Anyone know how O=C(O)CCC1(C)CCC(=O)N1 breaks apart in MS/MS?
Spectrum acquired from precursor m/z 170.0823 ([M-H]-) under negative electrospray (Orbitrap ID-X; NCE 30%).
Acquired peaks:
+++ 30-100% | 110.0610	126.0923
++ 5-30% | 41.9982	96.0453	170.0820
+ 0-5% | 152.0715
